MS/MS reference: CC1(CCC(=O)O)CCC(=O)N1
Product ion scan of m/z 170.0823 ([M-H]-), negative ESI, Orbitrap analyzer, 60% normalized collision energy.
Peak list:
│ mz │ I(rel) │
│ 40.019 │ 2 │
│ 41.998 │ 46 │
│ 52.019 │ 10 │
│ 54.034 │ 15 │
│ 55.019 │ 2 │
│ 68.050 │ 4 │
│ 81.022 │ 46 │
│ 82.029 │ 4 │
│ 82.066 │ 7 │
│ 96.045 │ 44 │
│ 110.061 │ 100 │
│ 126.092 │ 4 │
